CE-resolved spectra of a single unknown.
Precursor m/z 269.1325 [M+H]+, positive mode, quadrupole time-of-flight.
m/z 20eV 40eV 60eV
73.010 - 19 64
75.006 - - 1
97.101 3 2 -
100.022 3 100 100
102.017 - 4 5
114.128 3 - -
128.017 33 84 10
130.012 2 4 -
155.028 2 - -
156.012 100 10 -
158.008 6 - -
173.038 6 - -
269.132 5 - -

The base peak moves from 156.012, C6H6NO2S+, at the lowest energy to 100.022, C4H6NS+, at the highest.
For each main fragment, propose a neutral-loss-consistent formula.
156.012 C6H6NO2S+, 128.017 C5H6NOS+, 100.022 C4H6NS+
Assigned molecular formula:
C13H20N2O2S
Structural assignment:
C1CCCCCC1NC(=O)Cn1c(C)csc1=O
